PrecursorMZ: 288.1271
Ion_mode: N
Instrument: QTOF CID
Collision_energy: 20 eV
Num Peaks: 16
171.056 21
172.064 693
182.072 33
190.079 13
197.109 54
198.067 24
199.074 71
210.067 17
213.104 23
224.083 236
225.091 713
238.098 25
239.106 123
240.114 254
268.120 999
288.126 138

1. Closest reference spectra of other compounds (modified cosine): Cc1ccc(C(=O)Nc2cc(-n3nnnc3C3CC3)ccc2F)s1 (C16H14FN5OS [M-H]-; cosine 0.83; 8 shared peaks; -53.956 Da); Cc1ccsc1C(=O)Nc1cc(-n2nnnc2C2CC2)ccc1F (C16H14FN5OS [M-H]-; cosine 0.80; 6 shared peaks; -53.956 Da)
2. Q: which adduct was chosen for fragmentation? [M-H]-
3. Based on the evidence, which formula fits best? C14H16FN5O
4. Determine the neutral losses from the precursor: FH (hydrogen fluoride) to 268.120
5. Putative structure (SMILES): CC(C)C(=O)Nc1cc(-n2nnnc2C2CC2)ccc1F
